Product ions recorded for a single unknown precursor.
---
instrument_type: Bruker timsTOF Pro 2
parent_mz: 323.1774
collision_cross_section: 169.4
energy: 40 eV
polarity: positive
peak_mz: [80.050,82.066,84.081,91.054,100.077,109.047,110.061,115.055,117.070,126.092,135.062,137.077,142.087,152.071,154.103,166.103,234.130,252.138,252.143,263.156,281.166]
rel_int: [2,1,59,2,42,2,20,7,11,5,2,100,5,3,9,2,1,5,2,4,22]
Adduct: [M+H]+
Neutral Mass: 322.1693
Precursor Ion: C17H24FN2O3+
Fragments: 137.077 C9H10F+, 100.077 C5H10NO+, 84.081 C5H10N+
Diagnostic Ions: 91.054 = benzyl/tropylium, 84.081 = tetrahydropyridinium (piperidine type)
Formula: C17H23FN2O3
Rdbe: 7
Groups: amide; alcohol; benzene ring; piperidine; aryl fluoride
Smiles: CC(=O)N1CCCC(O)(C(=O)NCCc2ccc(F)cc2C)C1
